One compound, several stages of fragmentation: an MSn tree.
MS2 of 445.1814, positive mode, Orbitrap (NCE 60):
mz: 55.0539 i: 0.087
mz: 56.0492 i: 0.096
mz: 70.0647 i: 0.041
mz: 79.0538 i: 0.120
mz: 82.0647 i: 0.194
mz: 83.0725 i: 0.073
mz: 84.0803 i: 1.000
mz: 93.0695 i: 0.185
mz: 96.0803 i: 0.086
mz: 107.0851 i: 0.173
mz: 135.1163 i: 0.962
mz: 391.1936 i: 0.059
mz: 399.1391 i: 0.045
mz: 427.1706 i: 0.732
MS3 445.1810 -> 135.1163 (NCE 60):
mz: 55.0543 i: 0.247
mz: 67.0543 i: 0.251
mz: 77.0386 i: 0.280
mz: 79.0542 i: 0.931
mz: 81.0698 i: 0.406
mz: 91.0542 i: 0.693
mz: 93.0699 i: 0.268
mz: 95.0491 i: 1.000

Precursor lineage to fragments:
C25H31Cl2N2O+ -(C15H16Cl2N2O)-> C10H15+
Which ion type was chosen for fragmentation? [M+H]+. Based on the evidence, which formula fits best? C25H30Cl2N2O. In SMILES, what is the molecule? OC(c1cc(C23CC4CC(CC(C4)C2)C3)nc2c(Cl)cc(Cl)cc12)C1CCCCN1.
